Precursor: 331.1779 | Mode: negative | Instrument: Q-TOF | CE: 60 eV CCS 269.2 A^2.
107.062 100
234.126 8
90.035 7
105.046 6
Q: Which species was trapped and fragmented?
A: [M-H]-
Q: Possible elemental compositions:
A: C17H24N4O3 (+1.0 ppm), C17H32O2S2 (+2.4 ppm), C17H27ClF2N2 (+6.3 ppm); 26 CHNOPSFCl formulas within 10 ppm
Q: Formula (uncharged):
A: C17H24N4O3
Q: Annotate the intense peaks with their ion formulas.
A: 234.126 C12H16N3O2-; 107.062 C6H7N2-; 105.046 C6H5N2-; 90.035 C6H4N-
Q: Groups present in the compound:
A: amide, nitrile, pyrazole
Q: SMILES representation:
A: CC1Cc2c(C(=O)N(CCC#N)C3CCOCC3)n[nH]c2C(C)O1
